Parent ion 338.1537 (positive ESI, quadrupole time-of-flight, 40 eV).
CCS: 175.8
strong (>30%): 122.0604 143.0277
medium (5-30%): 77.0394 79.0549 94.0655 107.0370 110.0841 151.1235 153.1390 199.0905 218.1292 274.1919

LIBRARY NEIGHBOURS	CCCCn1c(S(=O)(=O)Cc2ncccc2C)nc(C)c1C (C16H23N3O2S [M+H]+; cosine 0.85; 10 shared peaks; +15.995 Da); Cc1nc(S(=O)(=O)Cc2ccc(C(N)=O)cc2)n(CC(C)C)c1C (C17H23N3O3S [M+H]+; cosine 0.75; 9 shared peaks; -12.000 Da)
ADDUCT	[M+H]+
CANDIDATE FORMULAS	C16H23N3O3S (+1.2 ppm), C14H25FNO5P (+2.9 ppm), C15H28ClNO3S (-4.2 ppm); 46 CHNOPSFCl formulas within 10 ppm
FORMULA	C16H23N3O3S
PRECURSOR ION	C16H24N3O3S+
GROUPS	sulfone; methoxy; pyridine; imidazole
SMILES	CCCCn1c(S(=O)(=O)Cc2cccc(OC)n2)nc(C)c1C
NAME	2-{[(1-butyl-4,5-dimethyl-1H-imidazol-2-yl)sulfonyl]methyl}-6-methoxypyridine
